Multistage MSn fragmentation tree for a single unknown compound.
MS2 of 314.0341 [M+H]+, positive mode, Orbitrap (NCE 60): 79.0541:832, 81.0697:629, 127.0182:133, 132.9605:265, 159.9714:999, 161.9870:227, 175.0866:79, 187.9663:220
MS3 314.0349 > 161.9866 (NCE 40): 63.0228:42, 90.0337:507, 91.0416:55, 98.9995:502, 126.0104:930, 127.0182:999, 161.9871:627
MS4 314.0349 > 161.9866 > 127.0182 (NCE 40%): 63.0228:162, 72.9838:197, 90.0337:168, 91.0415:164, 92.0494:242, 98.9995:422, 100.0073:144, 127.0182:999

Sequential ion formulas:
C14H14Cl2NO3+ -(C8H8O3)-> C6H6Cl2N+ -(Cl)-> C6H6ClN+
Formula	C14H13Cl2NO3
Name	6-[(2,5-dichlorophenyl)carbamoyl]cyclohex-3-ene-1-carboxylic acid
Smiles	C(=O)(Nc1cc(Cl)ccc1Cl)C1CC=CCC1C(=O)O
